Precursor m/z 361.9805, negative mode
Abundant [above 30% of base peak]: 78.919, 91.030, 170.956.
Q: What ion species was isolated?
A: [M-H]-
Q: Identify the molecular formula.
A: C11H14BrN3O4S
Q: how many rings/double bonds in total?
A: 6
Q: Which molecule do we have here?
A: 1-(3-bromopyridin-4-yl)-3-(4-methoxy-1,1-dioxo-1lambda6-thiolan-3-yl)urea
Q: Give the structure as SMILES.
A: COC1CS(=O)(=O)CC1NC(=O)Nc1ccncc1Br
Q: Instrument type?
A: Bruker timsTOF Pro 2
Q: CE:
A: 60 eV
Q: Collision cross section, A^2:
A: 168.4
